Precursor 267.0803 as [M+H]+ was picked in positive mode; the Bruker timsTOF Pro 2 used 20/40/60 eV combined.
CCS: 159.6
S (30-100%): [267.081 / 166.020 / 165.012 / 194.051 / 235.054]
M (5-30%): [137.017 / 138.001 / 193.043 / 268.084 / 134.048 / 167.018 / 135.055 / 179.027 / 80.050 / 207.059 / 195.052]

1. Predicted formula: C12H14N2O3S
2. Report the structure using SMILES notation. CCOc1ccc2[nH]c(SCC(=O)OC)nc2c1
